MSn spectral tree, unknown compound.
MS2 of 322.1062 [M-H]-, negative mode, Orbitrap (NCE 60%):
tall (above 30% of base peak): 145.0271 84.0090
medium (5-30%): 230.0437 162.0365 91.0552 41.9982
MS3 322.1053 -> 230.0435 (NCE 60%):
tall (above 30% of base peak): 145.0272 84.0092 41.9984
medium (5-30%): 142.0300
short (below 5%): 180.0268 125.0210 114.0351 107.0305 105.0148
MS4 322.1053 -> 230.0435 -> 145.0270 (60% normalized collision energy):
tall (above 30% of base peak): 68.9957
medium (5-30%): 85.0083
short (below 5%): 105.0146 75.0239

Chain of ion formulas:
C17H15F3NO2- -(C7H8)-> C10H7F3NO2- -(C3H3NO2)-> C7H4F3-
formula	C17H16F3NO2
smiles	O=C(NCC(O)Cc1ccccc1)c1cccc(C(F)(F)F)c1
